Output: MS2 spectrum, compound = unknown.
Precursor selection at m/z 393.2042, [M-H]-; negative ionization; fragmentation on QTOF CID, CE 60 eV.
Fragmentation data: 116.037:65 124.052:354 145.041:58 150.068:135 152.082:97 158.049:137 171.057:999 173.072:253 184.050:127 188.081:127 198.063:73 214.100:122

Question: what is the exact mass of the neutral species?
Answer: 394.2117
Question: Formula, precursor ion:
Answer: C21H25N6O2-
Question: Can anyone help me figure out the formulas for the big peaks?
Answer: 214.100 C12H12N3O-; 188.081 C10H10N3O-; 184.050 C10H6N3O-; 173.072 C10H9N2O-; 171.057 C10H7N2O-; 152.082 C7H10N3O-; 150.068 C7H8N3O-; 124.052 C5H6N3O-
Question: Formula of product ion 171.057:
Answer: C10H7N2O-
Question: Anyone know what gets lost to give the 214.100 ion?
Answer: C9H13N3O
Question: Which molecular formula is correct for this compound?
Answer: C21H26N6O2
Question: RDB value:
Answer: 12
Question: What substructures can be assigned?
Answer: tertiary amine; benzene ring; piperazine; pyrimidine
Question: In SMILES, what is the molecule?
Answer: CCOc1cc(C)nc(N2CCN(C(C)c3nc4ccccc4c(=O)[nH]3)CC2)n1
